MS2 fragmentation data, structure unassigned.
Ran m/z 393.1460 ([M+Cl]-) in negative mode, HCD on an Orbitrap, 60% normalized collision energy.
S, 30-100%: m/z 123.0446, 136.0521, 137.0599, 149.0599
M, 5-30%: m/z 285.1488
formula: C21H26O5
smiles: CC12C=CC(=O)C=C1CCC1C2C(=O)CC2(C)C1CCC2(O)C(=O)CO
name: prednisone
